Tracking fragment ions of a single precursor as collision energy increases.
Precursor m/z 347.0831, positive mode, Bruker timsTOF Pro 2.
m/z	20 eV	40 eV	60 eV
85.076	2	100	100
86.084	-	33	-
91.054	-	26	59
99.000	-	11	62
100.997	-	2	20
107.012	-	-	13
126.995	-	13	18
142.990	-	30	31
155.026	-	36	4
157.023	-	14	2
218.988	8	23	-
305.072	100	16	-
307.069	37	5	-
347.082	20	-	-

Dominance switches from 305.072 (C12H18ClN2O3S+) to 85.076 (C4H9N2+) across the collision energy range.
Adduct: [M+H]+
Fragments: 305.072 C12H18ClN2O3S+, 218.988 C8H8ClO3S+, 155.026 C8H8ClO+, 126.995 C6H4ClO+, 99.000 C5H4Cl+, 91.054 C7H7+, 86.084 C4H10N2+, 85.076 C4H9N2+
Formula: C14H19ClN2O4S
Name: 1-[4-(4-chloro-3-ethoxybenzenesulfonyl)piperazin-1-yl]ethan-1-one
Smiles: CCOc1cc(S(=O)(=O)N2CCN(C(C)=O)CC2)ccc1Cl
